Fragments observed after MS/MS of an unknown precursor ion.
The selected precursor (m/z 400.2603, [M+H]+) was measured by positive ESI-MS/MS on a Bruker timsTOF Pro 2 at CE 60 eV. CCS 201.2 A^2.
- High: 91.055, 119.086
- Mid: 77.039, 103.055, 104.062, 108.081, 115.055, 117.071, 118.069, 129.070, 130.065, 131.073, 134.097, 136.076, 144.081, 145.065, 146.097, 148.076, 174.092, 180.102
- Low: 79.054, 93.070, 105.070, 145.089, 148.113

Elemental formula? C23H33N3O3
Structure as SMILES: C1CC2(CCN1)OC1(CNC(C)=O)CC2(C(=O)N(C)Cc2ccc(CC)cc2)C1
